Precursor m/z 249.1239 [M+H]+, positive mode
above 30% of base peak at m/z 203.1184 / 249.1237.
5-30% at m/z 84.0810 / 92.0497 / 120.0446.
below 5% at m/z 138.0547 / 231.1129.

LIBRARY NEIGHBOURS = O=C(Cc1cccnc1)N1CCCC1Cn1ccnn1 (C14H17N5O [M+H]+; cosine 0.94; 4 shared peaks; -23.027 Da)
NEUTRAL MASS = 248.1161
FORMULA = C13H16N2O3
FRAGMENTS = 203.1184 C12H15N2O+; 120.0446 C7H6NO+; 92.0497 C6H6N+; 84.0810 C5H10N+
GROUPS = carboxylic acid; amide; pyridine; piperidine
SMILES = Cc1cccc(C(=O)N2CCCCC2C(=O)O)n1
INSTRUMENT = Bruker timsTOF Pro 2
COLLISION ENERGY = 20 eV
CCS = 154.2
